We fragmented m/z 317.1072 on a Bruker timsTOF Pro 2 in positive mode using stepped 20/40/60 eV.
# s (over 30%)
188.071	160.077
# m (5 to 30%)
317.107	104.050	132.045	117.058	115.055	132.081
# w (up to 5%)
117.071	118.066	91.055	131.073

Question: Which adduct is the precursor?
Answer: [M+H]+
Question: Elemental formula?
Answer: C15H16N4O2S
Question: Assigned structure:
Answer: C1CC(=O)N(c2cccc(C(=O)Nc3nnc(CC)s3)c2)C1
